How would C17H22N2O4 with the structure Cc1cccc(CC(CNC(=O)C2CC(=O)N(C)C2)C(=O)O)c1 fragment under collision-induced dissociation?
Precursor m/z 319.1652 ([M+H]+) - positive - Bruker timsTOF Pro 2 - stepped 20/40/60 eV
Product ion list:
Big peaks: [131.086	143.082	159.081]
Mid-size peaks: [91.055	98.061	115.055	116.063	126.056	129.071	147.081	258.113	301.155	319.165]
Small peaks: [105.071]
